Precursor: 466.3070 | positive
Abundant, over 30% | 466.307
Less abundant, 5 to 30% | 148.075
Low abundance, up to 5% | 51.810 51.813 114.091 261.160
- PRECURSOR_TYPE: [M+H]+
- Proposed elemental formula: C28H39N3O3
- Which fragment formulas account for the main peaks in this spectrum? 261.160 C15H21N2O2+; 148.075 C9H10NO+; 114.091 C6H12NO+
- Please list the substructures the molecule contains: amide; phenol; secondary amine; tertiary amine; benzene ring; piperidine
- 2D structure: CC(C)C(CN1CCC(C)(c2cccc(O)c2)C(C)C1)NC(=O)C1Cc2ccc(O)cc2CN1
- What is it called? JDTic
- Which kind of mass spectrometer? Orbitrap ID-X
- Which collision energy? 20% (normalized)
